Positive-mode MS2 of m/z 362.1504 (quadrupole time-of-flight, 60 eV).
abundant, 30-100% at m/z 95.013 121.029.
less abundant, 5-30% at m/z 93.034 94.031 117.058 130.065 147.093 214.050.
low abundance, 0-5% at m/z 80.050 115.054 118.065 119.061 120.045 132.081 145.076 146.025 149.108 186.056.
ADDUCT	[M+H]+
FORMULA	C21H19N3O3
FRAGMENTS	214.050 C12H8NO3+; 149.108 C9H13N2+; 147.093 C9H11N2+; 130.065 C9H8N+; 117.058 C8H7N+; 95.013 C5H3O2+; 94.031 C5H4NO+
SMILES	O=C(Nc1ccc(C(=O)N2CCCC2c2cccnc2)cc1)c1ccco1
